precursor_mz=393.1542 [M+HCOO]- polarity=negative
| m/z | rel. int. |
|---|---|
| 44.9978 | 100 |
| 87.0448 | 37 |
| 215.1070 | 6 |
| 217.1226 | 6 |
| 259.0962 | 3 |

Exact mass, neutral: 348.1573. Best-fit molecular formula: C19H24O6. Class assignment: Terpene lactones. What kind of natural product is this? Terpenoids > Sesquiterpenoids > Germacrane sesquiterpenoids. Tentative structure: C=C1C(=O)OC2C=C(C)C(=O)C=CC(C)(O)CC(OC(=O)C(C)C)C12. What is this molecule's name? tagitinin C. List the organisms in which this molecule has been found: Tithonia diversifolia. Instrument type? Orbitrap ID-X. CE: 20% (normalized).
